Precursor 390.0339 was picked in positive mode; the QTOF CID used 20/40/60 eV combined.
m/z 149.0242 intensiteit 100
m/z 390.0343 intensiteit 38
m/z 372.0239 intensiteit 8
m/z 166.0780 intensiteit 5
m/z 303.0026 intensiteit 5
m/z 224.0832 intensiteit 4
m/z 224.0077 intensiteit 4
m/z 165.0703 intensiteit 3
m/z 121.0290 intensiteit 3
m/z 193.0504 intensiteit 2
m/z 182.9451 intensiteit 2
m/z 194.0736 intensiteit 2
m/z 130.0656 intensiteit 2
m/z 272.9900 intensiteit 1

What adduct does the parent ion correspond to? [M+H]+. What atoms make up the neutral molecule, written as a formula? C18H16BrNO4. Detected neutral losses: H2O (water) to 372.0239. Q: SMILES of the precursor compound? O=C(c1cccc2c1OCO2)N1CCOC(c2ccc(Br)cc2)C1.
